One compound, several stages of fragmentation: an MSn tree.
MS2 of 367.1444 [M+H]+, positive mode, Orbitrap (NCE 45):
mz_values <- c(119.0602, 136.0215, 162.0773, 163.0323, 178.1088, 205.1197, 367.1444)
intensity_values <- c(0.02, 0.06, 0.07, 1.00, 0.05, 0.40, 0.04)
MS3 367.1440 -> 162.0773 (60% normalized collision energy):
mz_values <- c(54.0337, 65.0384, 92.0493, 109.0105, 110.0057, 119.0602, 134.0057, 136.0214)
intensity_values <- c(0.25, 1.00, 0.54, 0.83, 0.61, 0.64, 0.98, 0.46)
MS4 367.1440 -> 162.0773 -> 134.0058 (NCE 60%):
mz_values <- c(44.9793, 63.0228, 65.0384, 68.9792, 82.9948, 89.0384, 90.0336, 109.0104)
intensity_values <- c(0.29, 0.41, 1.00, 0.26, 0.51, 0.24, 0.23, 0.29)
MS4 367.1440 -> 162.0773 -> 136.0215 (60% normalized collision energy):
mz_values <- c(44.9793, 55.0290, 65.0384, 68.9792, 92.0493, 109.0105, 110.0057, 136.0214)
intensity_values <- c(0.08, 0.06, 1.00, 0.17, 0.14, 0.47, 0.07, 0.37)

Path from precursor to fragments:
C17H19N8S+ -(C10H11N3S)-> C7H8N5+
- Predicted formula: C17H18N8S
- Proposed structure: c1csc(-c2[nH]ncc2CN2CCN(c3cnn4cnnc4c3)CC2)c1
- Identify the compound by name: 1-{[3-(THIOPHEN-2-YL)-1H-PYRAZOL-4-YL]METHYL}-4-{[1,2,4]TRIAZOLO[4,3-B]PYRIDAZIN-7-YL}PIPERAZINE
